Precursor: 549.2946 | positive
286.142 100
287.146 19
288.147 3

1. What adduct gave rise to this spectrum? [2M+Na]+
2. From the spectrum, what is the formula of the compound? C15H21NO3
3. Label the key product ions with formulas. 286.142 C15H21NNaO3+
4. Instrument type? Bruker timsTOF Pro 2
5. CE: 20 eV
6. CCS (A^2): 229.7
